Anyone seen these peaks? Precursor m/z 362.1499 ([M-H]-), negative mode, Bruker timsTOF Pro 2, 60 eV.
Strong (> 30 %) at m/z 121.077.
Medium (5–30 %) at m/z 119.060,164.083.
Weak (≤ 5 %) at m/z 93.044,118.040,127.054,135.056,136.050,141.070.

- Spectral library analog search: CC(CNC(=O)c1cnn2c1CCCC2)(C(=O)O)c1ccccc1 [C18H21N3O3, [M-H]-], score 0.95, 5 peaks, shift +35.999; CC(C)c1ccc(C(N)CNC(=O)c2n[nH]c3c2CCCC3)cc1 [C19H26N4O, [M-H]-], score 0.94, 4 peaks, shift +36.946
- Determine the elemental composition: C21H21N3O3
- Major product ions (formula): 164.083 C8H10N3O-; 121.077 C7H9N2-; 119.060 C7H7N2-; 93.044 C5H5N2-
- Structure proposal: O=C(O)CC(NC(=O)c1cnn2c1CCCC2)c1ccc2ccccc2c1
- Name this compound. (3S)-3-(naphthalen-2-yl)-3-({4H,5H,6H,7H-pyrazolo[1,5-a]pyridin-3-yl}formamido)propanoic acid
